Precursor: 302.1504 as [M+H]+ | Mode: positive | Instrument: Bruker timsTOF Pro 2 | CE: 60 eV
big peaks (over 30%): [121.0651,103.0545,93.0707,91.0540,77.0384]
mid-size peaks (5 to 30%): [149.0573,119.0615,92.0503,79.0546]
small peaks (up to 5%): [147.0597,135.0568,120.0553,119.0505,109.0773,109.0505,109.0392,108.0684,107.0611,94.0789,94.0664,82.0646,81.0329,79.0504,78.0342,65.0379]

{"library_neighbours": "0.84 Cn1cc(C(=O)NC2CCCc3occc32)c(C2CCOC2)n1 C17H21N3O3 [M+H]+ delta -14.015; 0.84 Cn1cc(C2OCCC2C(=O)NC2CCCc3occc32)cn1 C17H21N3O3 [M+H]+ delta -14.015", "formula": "C16H19N3O3", "precursor_ion": "C16H20N3O3+", "fragments": "121.0651 C8H9O+, 91.0540 C7H7+, 77.0384 C6H5+", "groups": "amide, furan, pyrazole", "name": "3-(oxolan-3-yl)-N-(4,5,6,7-tetrahydro-1-benzofuran-4-yl)-1H-pyrazole-4-carboxamide", "smiles": "O=C(NC1CCCc2occc21)c1c[nH]nc1C1CCOC1"}
